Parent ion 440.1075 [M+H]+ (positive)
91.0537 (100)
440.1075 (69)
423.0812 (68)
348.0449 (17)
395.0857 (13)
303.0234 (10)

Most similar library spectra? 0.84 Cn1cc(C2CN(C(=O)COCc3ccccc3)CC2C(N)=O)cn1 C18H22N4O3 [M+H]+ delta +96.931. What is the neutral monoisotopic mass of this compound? 439.1008. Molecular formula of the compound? C21H22BrN5O. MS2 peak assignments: 423.0812 C21H20BrN4O+; 348.0449 C14H15BrN5O+; 91.0537 C7H7+. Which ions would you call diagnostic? 91.0537 = benzyl/tropylium. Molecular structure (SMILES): C(c1ccccc1)n1c(-c2cccc(Br)c2)nnc1N1CCC(C(N)=O)CC1. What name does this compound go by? 1-[4-benzyl-5-(3-bromophenyl)-4H-1,2,4-triazol-3-yl]piperidine-4-carboxamide. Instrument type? Orbitrap ID-X. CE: NCE 20.
